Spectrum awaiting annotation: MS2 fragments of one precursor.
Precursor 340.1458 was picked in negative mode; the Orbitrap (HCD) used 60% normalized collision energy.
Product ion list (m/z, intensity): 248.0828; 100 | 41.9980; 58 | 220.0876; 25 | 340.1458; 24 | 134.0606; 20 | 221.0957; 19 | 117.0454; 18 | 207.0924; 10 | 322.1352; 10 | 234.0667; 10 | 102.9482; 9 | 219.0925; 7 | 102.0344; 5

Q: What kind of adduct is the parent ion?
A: [M-H]-
Q: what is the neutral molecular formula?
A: C22H19N3O
Q: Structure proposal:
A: Cc1cccc(C(=O)Nc2c(-c3ccccc3)nc3cc(C)ccn23)c1
